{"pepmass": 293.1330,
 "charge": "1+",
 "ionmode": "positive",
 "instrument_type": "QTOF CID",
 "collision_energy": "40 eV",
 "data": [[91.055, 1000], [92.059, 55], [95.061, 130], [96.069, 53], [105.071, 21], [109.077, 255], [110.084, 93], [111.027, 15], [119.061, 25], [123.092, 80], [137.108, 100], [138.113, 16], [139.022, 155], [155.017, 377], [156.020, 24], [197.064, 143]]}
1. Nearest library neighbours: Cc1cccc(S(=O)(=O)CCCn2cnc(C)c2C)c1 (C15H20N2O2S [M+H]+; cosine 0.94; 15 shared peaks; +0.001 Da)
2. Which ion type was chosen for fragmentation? [M+H]+
3. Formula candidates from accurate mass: C13H14F2N6 (+3.2 ppm), C15H20N2O2S (+4.0 ppm), C17H18F2O2 (-6.0 ppm), C16H21O3P (+9.9 ppm); 32 CHNOPSFCl formulas within 10 ppm
4. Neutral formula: C15H20N2O2S
5. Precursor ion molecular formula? C15H21N2O2S+
6. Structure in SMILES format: CCc1nccn1CCCS(=O)(=O)c1ccc(C)cc1
